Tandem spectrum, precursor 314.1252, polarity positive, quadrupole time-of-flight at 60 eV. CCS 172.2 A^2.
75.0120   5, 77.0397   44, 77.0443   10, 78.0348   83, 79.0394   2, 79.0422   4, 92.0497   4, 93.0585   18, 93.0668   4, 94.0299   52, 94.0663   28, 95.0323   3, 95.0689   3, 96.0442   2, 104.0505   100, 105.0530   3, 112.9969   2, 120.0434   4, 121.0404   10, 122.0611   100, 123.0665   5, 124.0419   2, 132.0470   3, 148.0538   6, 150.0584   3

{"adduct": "[M+H]+", "formula": "C15H15N5O3", "fragments": "122.0611 C7H8NO+, 104.0505 C7H6N+, 94.0663 C6H8N+, 94.0299 C5H4NO+, 78.0348 C5H4N+", "rdbe": "11", "smiles": "CCOc1cccnc1C(=O)NCc1nc(-c2ccco2)n[nH]1"}
